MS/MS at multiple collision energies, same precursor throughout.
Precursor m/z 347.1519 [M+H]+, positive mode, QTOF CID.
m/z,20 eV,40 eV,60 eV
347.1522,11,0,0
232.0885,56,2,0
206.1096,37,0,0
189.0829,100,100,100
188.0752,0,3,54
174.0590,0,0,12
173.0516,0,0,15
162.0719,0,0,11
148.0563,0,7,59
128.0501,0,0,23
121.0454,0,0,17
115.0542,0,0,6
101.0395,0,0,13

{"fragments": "232.0885 C12H11FN3O+, 206.1096 C11H13FN3+, 189.0829 C11H10FN2+, 188.0752 C11H9FN2+, 174.0590 C10H7FN2+, 173.0516 C10H6FN2+", "formula": "C17H19FN4O3", "smiles": "Cn1ccnc1C(NC(=O)NC1CC(C(=O)O)C1)c1ccccc1F"}
